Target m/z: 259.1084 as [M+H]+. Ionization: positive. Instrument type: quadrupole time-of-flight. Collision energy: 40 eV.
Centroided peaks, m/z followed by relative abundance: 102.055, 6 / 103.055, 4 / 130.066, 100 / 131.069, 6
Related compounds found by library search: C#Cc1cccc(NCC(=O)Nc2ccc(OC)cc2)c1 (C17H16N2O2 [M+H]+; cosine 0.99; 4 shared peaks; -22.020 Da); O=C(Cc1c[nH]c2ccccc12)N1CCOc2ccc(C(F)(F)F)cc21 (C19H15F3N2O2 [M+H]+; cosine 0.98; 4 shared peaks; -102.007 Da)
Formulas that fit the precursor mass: C8H20Cl2N4O (-1.1 ppm), C14H14N2O3 (+2.6 ppm), C12H16F2N2S (+3.5 ppm), C14H17ClF2 (+9.4 ppm); 25 CHNOPSFCl formulas within 10 ppm
Composition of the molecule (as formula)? C14H14N2O3
Fragment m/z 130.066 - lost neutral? C5H7NO3
Best-matching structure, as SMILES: C(=O)(O)C1CN(C(=O)Cc2c[nH]c3ccccc23)C1
